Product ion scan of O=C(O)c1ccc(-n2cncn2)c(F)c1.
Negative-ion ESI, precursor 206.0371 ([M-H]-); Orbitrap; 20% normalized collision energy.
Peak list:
(115.0296 3)
(135.0357 100)
(142.0404 8)
(162.0465 65)
(206.0362 18)
